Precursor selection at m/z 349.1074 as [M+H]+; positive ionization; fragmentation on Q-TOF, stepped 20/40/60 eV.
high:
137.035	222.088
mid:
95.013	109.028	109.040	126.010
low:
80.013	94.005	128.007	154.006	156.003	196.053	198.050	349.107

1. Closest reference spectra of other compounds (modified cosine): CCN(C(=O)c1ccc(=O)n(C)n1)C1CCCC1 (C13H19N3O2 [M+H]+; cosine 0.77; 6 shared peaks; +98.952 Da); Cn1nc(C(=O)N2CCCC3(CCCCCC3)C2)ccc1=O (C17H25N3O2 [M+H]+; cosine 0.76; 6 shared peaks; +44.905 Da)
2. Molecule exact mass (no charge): 348.0989
3. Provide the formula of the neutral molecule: C16H17ClN4O3
4. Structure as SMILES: Cn1nc(C(=O)NCCCC(=O)Nc2ccc(Cl)cc2)ccc1=O
